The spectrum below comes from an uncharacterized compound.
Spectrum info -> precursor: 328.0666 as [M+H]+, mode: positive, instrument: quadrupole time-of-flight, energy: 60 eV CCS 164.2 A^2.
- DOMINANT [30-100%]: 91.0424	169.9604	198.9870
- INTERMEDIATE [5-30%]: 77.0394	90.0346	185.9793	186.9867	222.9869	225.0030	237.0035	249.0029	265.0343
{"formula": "C13H18BrN3O2", "smiles": "Cc1cc(Br)cnc1N1CCCC(O)(CC(N)=O)C1"}
